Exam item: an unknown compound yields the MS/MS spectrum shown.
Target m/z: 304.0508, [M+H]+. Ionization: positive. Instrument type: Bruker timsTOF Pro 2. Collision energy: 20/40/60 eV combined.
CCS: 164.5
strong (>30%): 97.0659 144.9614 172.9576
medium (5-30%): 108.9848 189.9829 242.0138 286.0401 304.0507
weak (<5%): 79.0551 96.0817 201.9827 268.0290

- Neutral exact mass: 303.0429
- Mass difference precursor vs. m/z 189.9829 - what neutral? C6H10O2
- From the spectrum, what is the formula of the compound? C13H15Cl2NO3
- Rings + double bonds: 6
- Detected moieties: amide; alcohol; benzene ring; aryl chloride
- Inferred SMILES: CC1OCCC1(O)CNC(=O)c1cc(Cl)ccc1Cl
